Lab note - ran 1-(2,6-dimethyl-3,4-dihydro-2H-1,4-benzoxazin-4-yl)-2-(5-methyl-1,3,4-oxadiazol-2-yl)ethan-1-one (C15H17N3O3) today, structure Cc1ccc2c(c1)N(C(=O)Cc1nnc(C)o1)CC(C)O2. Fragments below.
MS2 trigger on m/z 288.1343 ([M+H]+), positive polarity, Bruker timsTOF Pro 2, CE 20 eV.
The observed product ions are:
m=125.0352 h=19 C5H5N2O2+
m=162.0919 h=13 C10H12NO+
m=163.0998 h=21 C10H13NO+
m=164.1076 h=69 C10H14NO+
m=176.1073 h=3 C11H14NO+
m=190.0869 h=100 C11H12NO2+
m=270.1242 h=6 C15H16N3O2+
m=288.1352 h=79 C15H18N3O3+
